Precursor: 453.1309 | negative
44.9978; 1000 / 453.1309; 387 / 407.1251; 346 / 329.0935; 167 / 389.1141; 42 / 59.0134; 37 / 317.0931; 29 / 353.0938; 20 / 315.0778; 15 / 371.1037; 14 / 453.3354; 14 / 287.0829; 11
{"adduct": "[M+HCOO]-", "candidate_formulas": "C10H18ClF5N10 (+0.6 ppm), C14H22ClFN6O5 (+0.7 ppm), C21H25ClO6 (-3.1 ppm); 96 CHNOPSFCl formulas within 5 ppm", "formula": "C21H25ClO6", "class": "Organooxygen compounds / Carbohydrates and carbohydrate conjugates", "groups": "alcohol; benzene ring; aryl chloride", "name": "Dapagliflozin", "smiles": "CCOc1ccc(Cc2cc(C3OC(CO)C(O)C(O)C3O)ccc2Cl)cc1", "instrument": "Orbitrap ID-X", "collision_energy": "merged NCE 15/20/60"}
